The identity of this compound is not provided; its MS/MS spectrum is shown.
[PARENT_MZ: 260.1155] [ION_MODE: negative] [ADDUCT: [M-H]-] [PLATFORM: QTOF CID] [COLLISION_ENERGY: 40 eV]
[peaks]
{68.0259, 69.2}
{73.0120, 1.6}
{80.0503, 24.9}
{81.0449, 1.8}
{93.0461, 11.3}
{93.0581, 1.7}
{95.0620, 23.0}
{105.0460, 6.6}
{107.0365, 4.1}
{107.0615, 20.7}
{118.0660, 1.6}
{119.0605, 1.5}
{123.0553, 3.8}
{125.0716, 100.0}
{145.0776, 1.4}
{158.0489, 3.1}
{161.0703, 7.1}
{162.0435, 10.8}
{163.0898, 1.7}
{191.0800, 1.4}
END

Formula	C12H15N5O2
Smiles	c1cc(C)c(C(=O)NC2COCC2n2ccnn2)[nH]1
